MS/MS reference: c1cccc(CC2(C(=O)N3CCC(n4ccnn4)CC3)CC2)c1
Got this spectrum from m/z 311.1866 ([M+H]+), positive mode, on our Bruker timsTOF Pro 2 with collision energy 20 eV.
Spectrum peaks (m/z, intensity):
>30%: 159.0811 [C11H11O+] | 5-30%: 131.0860 [C10H11+]; 242.1546 [C16H20NO+]; 311.1875 [C18H23N4O+] | <5%: 84.0811 [C5H10N+]; 117.0705 [C9H9+]
CCS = 169.7
